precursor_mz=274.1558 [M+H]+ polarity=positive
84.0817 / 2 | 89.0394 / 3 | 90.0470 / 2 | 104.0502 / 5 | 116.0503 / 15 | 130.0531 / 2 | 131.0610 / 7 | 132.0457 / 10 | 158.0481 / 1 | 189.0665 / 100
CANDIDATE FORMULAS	C15H19N3O2 (+2.9 ppm), C9H21F2N3O4 (-5.5 ppm), C10H20ClN7 (+6.0 ppm), C12H23N3O2S (-9.4 ppm); 13 CHNOPSFCl formulas within 10 ppm
FORMULA	C15H19N3O2
FRAGMENTS	189.0665 C10H9N2O2+; 131.0610 C8H7N2+; 116.0503 C8H6N+; 104.0502 C7H6N+; 89.0394 C7H5+
DIAGNOSTIC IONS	84.0817 = tetrahydropyridinium (piperidine type)
NAME	(3-{3-[(piperidin-1-yl)methyl]phenyl}-1,2,4-oxadiazol-5-yl)methanol
SMILES	OCc1nc(-c2cccc(CN3CCCCC3)c2)no1
INSTRUMENT	Bruker timsTOF Pro 2
COLLISION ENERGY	40 eV
CCS	171.2
